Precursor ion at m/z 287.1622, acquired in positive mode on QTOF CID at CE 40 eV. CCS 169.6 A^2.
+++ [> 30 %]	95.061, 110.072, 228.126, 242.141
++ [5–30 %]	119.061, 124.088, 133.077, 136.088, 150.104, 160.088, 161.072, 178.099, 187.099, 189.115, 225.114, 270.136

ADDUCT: [M+H]+
FORMULA: C14H18N6O
GROUPS: lactam, pyrazole, pyrimidine
SMILES: Cc1cc(NC2CCC(=O)NC2c2cnn(C)c2)ncn1
